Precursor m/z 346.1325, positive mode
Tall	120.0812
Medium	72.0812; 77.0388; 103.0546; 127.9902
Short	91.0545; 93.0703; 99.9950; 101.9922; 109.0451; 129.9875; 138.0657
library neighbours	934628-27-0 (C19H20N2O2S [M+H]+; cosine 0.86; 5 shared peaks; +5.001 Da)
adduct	[M+H]+
candidate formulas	C18H20ClN3O2 (+2.4 ppm), C14H18F3N5S (+5.0 ppm), C12H20F4N3O2P (+6.7 ppm), C15H20FNO7 (+8.2 ppm), C11H25ClN3O5P (+9.2 ppm); 65 CHNOPSFCl formulas within 10 ppm
formula	C18H20ClN3O2
precursor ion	C18H21ClN3O2+
fragments	127.9902 C5H3ClNO+; 120.0812 C8H10N+; 103.0546 C8H7+; 77.0388 C6H5+; 72.0812 C4H10N+
diagnostic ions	120.0812 = phenylalanine immonium, 91.0545 = benzyl/tropylium, 77.0388 = phenyl
smiles	O=C(NC(Cc1ccccc1)C(=O)N1CCCC1)c1cc(Cl)c[nH]1
name	4-chloro-N-[1-oxo-3-phenyl-1-(pyrrolidin-1-yl)propan-2-yl]-1H-pyrrole-2-carboxamide
instrument	Bruker timsTOF Pro 2
collision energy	60 eV
ccs	180.7
